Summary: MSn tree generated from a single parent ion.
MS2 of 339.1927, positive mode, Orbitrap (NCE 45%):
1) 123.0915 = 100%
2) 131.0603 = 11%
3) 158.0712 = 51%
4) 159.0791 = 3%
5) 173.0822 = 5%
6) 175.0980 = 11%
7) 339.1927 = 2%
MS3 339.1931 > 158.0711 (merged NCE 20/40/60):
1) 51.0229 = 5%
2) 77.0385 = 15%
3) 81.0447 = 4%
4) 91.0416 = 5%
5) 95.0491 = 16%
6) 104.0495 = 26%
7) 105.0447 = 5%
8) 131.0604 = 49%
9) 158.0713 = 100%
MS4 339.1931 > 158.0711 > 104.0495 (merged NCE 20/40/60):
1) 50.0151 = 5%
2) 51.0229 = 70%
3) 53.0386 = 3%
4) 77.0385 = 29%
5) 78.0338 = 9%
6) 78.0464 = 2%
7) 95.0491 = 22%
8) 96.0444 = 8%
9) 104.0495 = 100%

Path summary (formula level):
C18H23N6O+ -(C9H15N3O)-> C9H8N3+ -(C2H2N2)-> C7H6N+
{"adduct": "[M+H]+", "formula": "C18H22N6O", "smiles": "Cc1nn(C)c(C)c1CCC(=O)NCc1ccc(-n2ccnc2)nc1"}
